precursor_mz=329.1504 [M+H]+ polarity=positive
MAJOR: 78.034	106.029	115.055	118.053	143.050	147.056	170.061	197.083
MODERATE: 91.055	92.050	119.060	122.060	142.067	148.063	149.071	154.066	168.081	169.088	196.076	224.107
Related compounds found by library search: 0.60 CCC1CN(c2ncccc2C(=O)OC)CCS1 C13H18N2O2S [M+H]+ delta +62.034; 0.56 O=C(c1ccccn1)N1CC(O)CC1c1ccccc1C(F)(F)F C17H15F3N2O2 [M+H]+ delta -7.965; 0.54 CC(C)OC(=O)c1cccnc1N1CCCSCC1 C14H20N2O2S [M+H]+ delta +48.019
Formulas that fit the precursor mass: C21H19F3 (-2.3 ppm), C18H20N2O4 (+2.5 ppm), C13H26FO6P (-6.0 ppm), C13H26F2N2OS2 (-7.1 ppm), C11H25N2O7P (+9.7 ppm); 51 CHNOPSFCl formulas within 10 ppm
Empirical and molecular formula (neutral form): C18H20N2O4
In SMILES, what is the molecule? c1(C(=O)NCCOc2ccccc2C(C)C)ccc(C(=O)O)nc1
MS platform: Bruker timsTOF Pro 2
CE: 60 eV
Collision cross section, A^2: 179.6
